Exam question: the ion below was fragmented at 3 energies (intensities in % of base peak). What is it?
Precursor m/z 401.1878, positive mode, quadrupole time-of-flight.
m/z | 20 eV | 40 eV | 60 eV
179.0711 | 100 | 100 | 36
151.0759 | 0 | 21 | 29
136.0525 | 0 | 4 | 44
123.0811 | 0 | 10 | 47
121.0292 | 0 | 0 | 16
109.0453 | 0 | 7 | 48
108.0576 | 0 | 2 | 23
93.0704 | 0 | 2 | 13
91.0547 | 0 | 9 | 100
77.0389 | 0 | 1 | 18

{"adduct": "[M+H]+", "fragments": "151.0759 C9H11O2+; 109.0453 C7H6F+; 93.0704 C7H9+; 91.0547 C7H7+; 77.0389 C6H5+", "formula": "C22H25FN2O4", "smiles": "COc1cc(C(=O)N2CCN(C(=O)Cc3ccc(F)cc3)CC2)cc(OC)c1C", "name": "1-[4-(3,5-dimethoxy-4-methylbenzoyl)piperazin-1-yl]-2-(4-fluorophenyl)ethan-1-one"}
